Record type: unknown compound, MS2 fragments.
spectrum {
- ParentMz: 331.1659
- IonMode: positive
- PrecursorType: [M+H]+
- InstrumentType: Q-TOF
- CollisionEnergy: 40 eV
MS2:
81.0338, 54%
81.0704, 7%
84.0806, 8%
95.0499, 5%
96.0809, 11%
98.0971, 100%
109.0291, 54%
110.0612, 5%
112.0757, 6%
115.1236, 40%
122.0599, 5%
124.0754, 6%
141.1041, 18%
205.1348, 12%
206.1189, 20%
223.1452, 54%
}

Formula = C18H22N2O4
Smiles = O=C(Cc1ccoc1)NCC1CCCN(C(=O)Cc2ccoc2)C1
